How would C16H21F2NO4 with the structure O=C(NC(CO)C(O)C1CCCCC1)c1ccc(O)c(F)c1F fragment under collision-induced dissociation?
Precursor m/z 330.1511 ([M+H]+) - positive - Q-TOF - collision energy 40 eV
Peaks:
**s (> 30 %)** 157.0103 [C7H3F2O2+]
**m (5–30 %)** 174.0363 [C7H6F2NO2+], 138.1284 [C9H16N+], 121.1014 [C9H13+], 93.0705, 79.0546 [C6H7+]
**w (≤ 5 %)** 101.0200 [C5H3F2+], 95.0860 [C7H11+]
Collision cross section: 175.4
